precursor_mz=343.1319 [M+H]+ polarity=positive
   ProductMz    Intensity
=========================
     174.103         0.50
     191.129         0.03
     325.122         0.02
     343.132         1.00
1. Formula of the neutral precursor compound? C18H19ClN4O
2. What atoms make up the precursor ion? C18H20ClN4O+
3. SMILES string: CCn1c(CCNC(=O)Cc2ccc(Cl)cc2)nc2cccnc21
4. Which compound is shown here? 2-(4-CHLOROPHENYL)-N-(2-{3-ETHYL-3H-IMIDAZO[4,5-B]PYRIDIN-2-YL}ETHYL)ACETAMIDE
5. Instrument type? Orbitrap ID-X
6. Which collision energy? 20% (normalized)
